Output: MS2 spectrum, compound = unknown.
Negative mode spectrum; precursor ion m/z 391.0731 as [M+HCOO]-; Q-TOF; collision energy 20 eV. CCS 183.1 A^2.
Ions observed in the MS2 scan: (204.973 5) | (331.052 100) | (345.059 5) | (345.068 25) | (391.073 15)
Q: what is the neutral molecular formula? C14H19ClN2O4S
Compound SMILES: COc1ccc(S(=O)(=O)N2CCCC(CC(N)=O)C2)cc1Cl
